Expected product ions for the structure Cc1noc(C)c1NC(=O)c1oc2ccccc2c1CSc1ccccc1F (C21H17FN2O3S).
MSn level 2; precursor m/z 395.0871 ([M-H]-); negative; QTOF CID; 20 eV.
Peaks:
intense (over 30%): 127.002 [C6H4FS-]. moderate (5 to 30%): 226.052 [C13H8NO3-] / 237.039 / 395.088 [C21H16FN2O3S-]. faint (up to 5%): 184.040 / 267.078 [C15H11N2O3-].
CCS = 192.0
